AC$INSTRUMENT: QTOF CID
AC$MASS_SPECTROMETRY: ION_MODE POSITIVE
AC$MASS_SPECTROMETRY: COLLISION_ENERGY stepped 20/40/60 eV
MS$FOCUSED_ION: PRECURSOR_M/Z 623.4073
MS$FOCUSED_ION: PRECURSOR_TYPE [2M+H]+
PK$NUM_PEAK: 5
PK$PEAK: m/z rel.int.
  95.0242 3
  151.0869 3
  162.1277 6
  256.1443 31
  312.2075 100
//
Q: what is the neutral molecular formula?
C19H25N3O
Major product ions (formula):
312.2075 C19H26N3O+; 256.1443 C15H18N3O+; 162.1277 C11H16N+; 95.0242 C4H3N2O+
Q: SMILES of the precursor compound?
CC(C)(C)n1cc(C(=O)N2CCC(c3ccccc3)CC2)cn1
